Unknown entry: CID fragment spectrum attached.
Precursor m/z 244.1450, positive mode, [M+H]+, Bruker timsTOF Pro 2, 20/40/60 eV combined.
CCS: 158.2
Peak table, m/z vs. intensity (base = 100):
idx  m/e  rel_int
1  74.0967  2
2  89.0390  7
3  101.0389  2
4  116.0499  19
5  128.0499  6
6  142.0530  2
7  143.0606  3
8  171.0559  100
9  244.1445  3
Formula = C14H17N3O
Smiles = CCN(CC)C(=O)Nc1cnc2ccccc2c1
